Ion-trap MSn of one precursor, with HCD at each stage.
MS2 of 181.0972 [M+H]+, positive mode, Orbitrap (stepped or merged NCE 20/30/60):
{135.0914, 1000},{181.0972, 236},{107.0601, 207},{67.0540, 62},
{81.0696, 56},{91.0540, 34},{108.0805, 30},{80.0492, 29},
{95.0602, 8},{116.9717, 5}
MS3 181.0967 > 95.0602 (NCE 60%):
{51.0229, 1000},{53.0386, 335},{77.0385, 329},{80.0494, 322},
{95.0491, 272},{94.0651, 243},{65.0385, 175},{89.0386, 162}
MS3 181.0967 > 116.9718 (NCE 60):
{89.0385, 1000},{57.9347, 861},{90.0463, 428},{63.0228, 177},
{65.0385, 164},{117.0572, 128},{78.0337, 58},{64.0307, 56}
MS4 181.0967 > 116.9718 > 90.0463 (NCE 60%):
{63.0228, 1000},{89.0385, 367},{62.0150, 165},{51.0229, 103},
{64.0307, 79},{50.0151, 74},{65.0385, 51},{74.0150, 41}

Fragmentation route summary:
C9H13N2O2+ -(C4H6O2)-> C5H7N2+
FORMULA	C9H12N2O2
SMILES	O=C(O)Cc1n[nH]c2c1CCCC2
